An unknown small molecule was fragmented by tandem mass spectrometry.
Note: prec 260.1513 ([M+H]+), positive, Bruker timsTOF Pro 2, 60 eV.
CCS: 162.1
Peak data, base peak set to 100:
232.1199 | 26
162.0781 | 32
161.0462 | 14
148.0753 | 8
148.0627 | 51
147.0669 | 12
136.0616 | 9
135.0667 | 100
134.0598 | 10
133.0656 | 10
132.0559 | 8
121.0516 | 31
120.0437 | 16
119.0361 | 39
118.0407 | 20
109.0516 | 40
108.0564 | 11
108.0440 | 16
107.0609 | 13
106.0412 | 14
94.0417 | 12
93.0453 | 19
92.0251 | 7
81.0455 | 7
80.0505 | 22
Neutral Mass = 259.1433
Fragments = 162.0781 C7H8N5+; 148.0627 C6H6N5+; 119.0361 C5H3N4+
Formula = C13H17N5O
Smiles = c1nc(N2CCOC(C3CCC3)C2)c2cn[nH]c2n1
